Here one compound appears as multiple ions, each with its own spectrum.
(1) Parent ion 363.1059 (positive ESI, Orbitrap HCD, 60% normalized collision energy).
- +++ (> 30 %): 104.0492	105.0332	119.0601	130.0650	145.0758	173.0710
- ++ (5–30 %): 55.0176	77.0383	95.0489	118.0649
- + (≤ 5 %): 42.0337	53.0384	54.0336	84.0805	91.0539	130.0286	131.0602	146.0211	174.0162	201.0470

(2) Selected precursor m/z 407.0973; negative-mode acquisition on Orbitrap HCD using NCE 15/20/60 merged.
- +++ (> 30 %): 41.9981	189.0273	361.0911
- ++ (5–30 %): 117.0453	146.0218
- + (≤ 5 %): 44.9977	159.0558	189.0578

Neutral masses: 362.0986 from 363.1059 as [M+H]+; 362.0991 from 407.0973 as [M+HCOO]-.
1. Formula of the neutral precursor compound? C17H13F3N4O2
2. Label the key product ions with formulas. from the [M+HCOO]- precursor, 361.0911 C17H12F3N4O2-, 159.0558 C9H7N2O-, 146.0218 C6H3F3N-, 117.0453 C7H5N2-, 41.9981 CNO-
3. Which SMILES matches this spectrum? O=C(NCCc1nnc(-c2ccccc2)o1)c1ccnc(C(F)(F)F)c1
